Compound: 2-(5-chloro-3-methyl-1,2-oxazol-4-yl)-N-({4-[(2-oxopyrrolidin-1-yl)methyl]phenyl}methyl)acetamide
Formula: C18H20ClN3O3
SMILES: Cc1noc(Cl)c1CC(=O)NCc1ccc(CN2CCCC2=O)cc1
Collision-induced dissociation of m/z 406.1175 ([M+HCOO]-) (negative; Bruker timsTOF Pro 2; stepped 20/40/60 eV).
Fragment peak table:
strong (>30%): 297.1254 [C17H17N2O3-] 324.1366 [C18H18N3O3-] 360.1127 [C18H19ClN3O3-]
medium (5-30%): 109.0165 310.1198 [C17H16N3O3-]
weak (<5%): 84.0450 [C4H6NO-]
